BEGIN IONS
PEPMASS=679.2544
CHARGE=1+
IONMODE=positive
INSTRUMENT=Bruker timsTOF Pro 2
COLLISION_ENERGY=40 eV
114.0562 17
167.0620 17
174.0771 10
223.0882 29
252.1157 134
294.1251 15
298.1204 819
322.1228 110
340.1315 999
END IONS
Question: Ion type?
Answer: [2M+H]+
Question: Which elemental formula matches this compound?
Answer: C15H18FN3O5
Question: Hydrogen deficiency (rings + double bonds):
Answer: 8
Question: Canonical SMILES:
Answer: CC(=O)N(CC(=O)O)CC1CN(C(=O)c2cncc(F)c2)CCO1
Question: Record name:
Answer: 2-(N-{[4-(5-fluoropyridine-3-carbonyl)morpholin-2-yl]methyl}acetamido)acetic acid
